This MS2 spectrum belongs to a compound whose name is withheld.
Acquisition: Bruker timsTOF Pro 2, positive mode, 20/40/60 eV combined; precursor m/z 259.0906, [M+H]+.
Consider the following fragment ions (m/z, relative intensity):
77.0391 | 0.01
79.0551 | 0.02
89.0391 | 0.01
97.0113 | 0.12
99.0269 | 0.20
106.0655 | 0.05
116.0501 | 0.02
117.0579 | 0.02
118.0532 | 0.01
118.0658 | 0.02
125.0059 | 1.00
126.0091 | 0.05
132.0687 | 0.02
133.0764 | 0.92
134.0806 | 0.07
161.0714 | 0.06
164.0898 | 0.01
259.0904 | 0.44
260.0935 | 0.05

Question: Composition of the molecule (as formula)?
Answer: C14H14N2OS
Question: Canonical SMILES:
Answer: Cc1ccc(C(=O)Nc2ccc3c(c2)CCN3)s1
